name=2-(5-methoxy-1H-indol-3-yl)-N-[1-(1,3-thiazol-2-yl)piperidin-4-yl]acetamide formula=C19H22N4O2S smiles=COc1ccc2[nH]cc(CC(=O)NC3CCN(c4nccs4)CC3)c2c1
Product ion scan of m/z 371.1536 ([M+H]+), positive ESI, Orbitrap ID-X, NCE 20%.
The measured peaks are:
mz_values = { 113.0167,160.0757,167.0637,184.0903,188.0707,371.1532 };
intensity_values = { 3,16,31,40,5,100 };
